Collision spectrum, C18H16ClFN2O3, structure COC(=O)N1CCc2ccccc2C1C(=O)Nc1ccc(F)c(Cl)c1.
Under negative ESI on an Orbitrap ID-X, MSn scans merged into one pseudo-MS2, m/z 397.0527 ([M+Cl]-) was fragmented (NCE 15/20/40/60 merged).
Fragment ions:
above 30% of base peak: 130.0660; 329.0494; 361.0752
5-30%: 41.9983; 52.0191; 115.0552; 158.0609
below 5%: 144.0019; 169.9812; 301.0544
